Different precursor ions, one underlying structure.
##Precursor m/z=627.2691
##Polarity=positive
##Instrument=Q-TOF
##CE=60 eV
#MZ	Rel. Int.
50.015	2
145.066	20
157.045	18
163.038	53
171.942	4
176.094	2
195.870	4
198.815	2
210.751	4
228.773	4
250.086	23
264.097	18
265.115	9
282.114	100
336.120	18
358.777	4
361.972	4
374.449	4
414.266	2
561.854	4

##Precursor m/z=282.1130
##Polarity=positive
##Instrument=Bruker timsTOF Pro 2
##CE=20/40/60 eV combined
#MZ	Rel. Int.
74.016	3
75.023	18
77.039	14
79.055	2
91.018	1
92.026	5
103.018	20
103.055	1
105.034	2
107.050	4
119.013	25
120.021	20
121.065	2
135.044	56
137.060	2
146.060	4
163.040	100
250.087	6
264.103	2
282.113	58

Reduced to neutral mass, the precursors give 313.1309 from 627.2691 as [2M+H]+; 313.1319 from 282.1130 as [M+H-CH3OH]+.
Question: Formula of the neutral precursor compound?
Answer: C18H19NO4
Question: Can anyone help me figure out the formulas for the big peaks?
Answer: from the [2M+H]+ precursor, 282.114 C17H16NO3+, 250.086 C16H12NO2+, 163.038 C9H7O3+
Question: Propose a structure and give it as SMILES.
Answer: COC(=O)c1cccc(C(=O)Nc2cccc(C(C)OC)c2)c1
